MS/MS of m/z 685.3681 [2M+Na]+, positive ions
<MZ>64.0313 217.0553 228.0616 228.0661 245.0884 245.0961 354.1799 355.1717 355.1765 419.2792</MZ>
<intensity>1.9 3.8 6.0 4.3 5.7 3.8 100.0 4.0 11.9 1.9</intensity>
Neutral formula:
C18H25N3O3
Groups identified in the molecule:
amide, tertiary amine, benzene ring, pyrrolidine
Report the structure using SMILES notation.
CCOc1ccccc1C(=O)NCC(=O)NC1CCN(C2CC2)C1
Which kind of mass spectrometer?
Bruker timsTOF Pro 2
Which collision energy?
60 eV
Collision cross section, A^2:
270.3
